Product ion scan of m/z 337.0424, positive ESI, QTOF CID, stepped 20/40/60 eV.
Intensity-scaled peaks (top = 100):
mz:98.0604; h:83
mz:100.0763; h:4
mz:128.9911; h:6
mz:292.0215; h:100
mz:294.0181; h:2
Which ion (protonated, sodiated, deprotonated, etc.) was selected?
[M+H]+
Which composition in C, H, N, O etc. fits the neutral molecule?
C12H14ClFN2O4S
Structural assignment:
CC1OCCN(S(=O)(=O)c2ccc(F)c(Cl)c2)C1C(N)=O
